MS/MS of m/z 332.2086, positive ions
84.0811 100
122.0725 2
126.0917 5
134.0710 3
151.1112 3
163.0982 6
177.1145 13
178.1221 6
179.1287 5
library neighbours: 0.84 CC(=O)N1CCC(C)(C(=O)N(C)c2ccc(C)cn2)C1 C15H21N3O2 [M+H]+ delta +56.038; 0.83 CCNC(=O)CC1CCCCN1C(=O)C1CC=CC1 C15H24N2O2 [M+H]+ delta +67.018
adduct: [M+H]+
candidate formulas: C12H28F3N5S (-1.3 ppm), C17H25N5O2 (+1.5 ppm), C12H23F2N9 (-9.4 ppm), C17H30FNO2S (+9.6 ppm); 16 CHNOPSFCl formulas within 10 ppm
formula: C17H25N5O2
fragments: 179.1287 C9H15N4+, 177.1145 C9H13N4+, 163.0982 C8H11N4+, 134.0710 C7H8N3+, 126.0917 C7H12NO+, 84.0811 C5H10N+
smiles: CC(=O)N1CCCCC1C(=O)N1CCc2nnc(N(C)C)cc2C1
name: 1-{2-[3-(dimethylamino)-5H,6H,7H,8H-pyrido[4,3-c]pyridazine-6-carbonyl]piperidin-1-yl}ethan-1-one
instrument: Bruker timsTOF Pro 2
collision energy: 60 eV
ccs: 176.9
